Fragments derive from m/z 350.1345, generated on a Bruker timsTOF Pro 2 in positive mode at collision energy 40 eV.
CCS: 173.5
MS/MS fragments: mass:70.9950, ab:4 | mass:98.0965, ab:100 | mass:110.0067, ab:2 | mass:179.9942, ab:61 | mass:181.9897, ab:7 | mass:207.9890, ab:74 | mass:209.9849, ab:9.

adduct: [M+H]+
formula: C17H23N3OS2
smiles: CN(C)CC1CCN(C(=O)Cc2csc(-c3cccs3)n2)CC1
